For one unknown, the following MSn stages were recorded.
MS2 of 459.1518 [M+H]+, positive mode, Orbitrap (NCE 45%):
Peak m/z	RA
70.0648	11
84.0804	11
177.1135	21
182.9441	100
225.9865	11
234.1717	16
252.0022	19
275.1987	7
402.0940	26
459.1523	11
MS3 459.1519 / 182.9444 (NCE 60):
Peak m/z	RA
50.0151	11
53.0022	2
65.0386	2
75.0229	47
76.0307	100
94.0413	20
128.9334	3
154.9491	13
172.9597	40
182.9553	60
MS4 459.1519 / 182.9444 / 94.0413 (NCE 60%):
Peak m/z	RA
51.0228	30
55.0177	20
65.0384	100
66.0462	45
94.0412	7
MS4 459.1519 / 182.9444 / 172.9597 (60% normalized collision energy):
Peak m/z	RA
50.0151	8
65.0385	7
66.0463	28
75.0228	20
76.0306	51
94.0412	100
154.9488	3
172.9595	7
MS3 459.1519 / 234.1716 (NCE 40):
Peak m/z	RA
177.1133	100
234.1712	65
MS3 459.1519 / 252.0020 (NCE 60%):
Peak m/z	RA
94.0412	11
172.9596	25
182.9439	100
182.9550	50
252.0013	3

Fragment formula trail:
C21H28BrN6O+, minus C14H24N6 gives C7H4BrO+
C21H28BrN6O+, minus C9H8BrNO gives C12H20N5+
C21H28BrN6O+, minus C10H17N5 gives C11H11BrNO+
1. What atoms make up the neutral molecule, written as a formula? C21H27BrN6O
2. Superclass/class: Diazinanes / Piperazines
3. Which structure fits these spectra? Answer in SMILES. Cc1cc(N2CCN(C)CC2)nc(N2CCN(C(=O)c3ccc(Br)cc3)CC2)n1
